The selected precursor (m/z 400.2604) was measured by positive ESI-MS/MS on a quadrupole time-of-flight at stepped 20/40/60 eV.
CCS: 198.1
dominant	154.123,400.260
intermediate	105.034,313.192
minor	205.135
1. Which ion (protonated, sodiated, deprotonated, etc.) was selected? [M+H]+
2. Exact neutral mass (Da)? 399.2522
3. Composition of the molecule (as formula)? C23H33N3O3
4. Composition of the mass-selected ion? C23H34N3O3+
5. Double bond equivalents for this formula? 9
6. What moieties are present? amide; tertiary amine; benzene ring; piperidine; morpholine
7. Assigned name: N-(1-{2-[1-(morpholin-4-yl)cyclopentyl]acetyl}piperidin-4-yl)benzamide
8. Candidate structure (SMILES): O=C(NC1CCN(C(=O)CC2(N3CCOCC3)CCCC2)CC1)c1ccccc1
